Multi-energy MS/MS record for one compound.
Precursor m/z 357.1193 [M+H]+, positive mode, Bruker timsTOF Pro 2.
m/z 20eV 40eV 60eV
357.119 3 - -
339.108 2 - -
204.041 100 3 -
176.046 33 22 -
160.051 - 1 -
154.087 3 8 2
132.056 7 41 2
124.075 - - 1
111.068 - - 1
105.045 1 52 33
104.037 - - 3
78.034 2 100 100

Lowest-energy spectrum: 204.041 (C9H6N3O3+) on top. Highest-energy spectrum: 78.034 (C5H4N+) on top.
fragments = 204.041 C9H6N3O3+, 176.046 C8H6N3O2+, 132.056 C7H6N3+, 78.034 C5H4N+
formula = C17H16N4O5
smiles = c1(OC)cc(NC(=O)Cn2c(-c3ccccn3)noc2=O)cc(OC)c1
